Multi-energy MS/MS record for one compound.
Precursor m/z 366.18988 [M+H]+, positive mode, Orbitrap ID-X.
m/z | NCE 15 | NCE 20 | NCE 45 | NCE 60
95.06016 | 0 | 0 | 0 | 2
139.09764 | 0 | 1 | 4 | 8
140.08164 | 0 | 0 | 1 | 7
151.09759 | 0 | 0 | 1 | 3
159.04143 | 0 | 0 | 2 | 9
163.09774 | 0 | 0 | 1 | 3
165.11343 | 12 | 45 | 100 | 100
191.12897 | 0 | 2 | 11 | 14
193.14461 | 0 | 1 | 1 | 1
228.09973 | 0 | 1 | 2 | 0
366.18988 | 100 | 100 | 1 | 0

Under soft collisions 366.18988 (C18H23F3N5+) leads; under hard collisions 165.11343 (C8H13N4+) leads.
{"fragments": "191.12897 C10H15N4+; 165.11343 C8H13N4+", "formula": "C18H22F3N5", "smiles": "CN(C)c1ccnc(N2CCN(Cc3ccccc3C(F)(F)F)CC2)n1", "name": "N,N-dimethyl-2-(4-{[2-(trifluoromethyl)phenyl]methyl}piperazin-1-yl)pyrimidin-4-amine"}
